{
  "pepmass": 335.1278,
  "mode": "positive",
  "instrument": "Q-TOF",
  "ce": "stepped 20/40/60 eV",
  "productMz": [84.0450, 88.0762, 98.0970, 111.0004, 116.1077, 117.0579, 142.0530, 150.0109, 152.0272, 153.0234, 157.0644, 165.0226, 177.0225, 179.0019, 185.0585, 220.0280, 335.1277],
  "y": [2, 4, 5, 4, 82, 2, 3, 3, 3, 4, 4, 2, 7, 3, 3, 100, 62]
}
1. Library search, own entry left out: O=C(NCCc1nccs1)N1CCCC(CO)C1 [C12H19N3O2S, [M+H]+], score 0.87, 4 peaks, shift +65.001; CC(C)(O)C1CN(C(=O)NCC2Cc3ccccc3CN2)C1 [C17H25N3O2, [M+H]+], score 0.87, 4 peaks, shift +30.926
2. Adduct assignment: [M+H]+
3. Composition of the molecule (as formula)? C16H19ClN4O2
4. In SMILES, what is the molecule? CC1COCCCN1C(=O)Nc1ccn(-c2ccccc2Cl)n1
